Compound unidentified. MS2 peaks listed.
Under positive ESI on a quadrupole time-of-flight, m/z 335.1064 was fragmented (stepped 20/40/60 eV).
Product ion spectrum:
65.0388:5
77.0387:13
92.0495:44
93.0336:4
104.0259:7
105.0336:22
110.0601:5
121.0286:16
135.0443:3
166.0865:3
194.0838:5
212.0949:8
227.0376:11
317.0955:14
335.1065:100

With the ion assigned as [M+H]+, the free molecule has mass 335.1064 - 1.0073 = 334.0991.
formula_candidates=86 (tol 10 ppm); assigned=C16H18N2O4S; error=+1.2 ppm; rdbe=9
Key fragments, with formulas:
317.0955 C16H17N2O3S+, loss of water (H2O)
227.0376 C10H11O4S+, loss of C6H8N2
105.0336 C7H5O+, loss of C9H14N2O3S; benzoyl
104.0259 C7H4O+, loss of C9H15N2O3S
92.0495 C6H6N+, loss of C10H13NO4S
77.0387 C6H5+, loss of C10H14N2O4S; phenyl
Substructures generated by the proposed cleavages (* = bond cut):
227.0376 *C(=O)c1ccc(S(=O)(=O)CCOC)cc1
105.0336 *C(=O)c1ccc(*)cc1
104.0259 *C(=O)c1ccc(*)cc1
92.0495 *c1cccc(C)n1
This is 4-(2-methoxyethanesulfonyl)-N-(6-methylpyridin-2-yl)benzamide (C16H18N2O4S): COCCS(=O)(=O)c1ccc(C(=O)Nc2cccc(C)n2)cc1
